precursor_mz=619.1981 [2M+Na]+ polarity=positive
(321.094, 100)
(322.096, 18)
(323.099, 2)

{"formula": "C13H13F3N4O", "instrument": "Bruker timsTOF Pro 2", "collision_energy": "40 eV", "ccs": "251.6"}
